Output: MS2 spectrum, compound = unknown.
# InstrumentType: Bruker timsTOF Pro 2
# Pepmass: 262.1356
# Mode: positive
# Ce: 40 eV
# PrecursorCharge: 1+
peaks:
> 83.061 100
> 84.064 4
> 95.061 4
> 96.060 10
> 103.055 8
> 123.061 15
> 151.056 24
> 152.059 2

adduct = [M+H]+
formula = C14H16FN3O
smiles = Cn1cncc1CNC1CCOc2ccc(F)cc21
